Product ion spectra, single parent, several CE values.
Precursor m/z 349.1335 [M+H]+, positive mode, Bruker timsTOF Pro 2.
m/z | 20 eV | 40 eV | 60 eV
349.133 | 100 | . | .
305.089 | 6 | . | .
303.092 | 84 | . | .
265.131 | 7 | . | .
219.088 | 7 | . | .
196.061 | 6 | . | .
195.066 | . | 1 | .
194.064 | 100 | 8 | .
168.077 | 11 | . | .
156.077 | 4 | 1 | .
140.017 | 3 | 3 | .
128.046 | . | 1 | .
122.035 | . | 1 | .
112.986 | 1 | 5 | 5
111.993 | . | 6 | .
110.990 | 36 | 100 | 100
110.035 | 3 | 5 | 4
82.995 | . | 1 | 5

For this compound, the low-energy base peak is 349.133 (C16H21N4O3S+) and the high-energy base peak is 110.990 (C5H3OS+).
- Product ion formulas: 303.092 C14H15N4O2S+, 194.064 C10H12NOS+, 168.077 C7H10N3O2+, 110.990 C5H3OS+
- From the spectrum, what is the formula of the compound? C16H20N4O3S
- Structure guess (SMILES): CCOC(=O)c1c[nH]n(C2CCN(C(=O)c3cccs3)CC2)c1=N
